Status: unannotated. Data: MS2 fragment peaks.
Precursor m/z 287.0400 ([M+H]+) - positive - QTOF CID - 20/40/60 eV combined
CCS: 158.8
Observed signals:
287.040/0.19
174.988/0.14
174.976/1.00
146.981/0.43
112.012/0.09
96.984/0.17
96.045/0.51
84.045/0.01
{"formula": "C12H9ClF2N2O2", "smiles": "O=C(NCc1ncc(C)o1)c1cc(F)c(F)cc1Cl"}
